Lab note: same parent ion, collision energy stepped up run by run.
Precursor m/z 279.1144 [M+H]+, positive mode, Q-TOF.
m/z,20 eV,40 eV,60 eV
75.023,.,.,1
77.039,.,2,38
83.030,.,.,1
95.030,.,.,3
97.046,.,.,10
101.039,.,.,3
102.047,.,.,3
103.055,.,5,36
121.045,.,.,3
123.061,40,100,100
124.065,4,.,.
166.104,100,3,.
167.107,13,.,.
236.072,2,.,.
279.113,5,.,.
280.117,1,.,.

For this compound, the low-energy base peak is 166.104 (C10H13FN+) and the high-energy base peak is 123.061 (C8H8F+).
Formula: C14H15FN2O3
Name: 2-({[(2-fluoro-5-methylphenyl)methyl](methyl)amino}methyl)-1,3-oxazole-4-carboxylic acid
Smiles: c1(F)ccc(C)cc1CN(C)Cc1nc(C(=O)O)co1
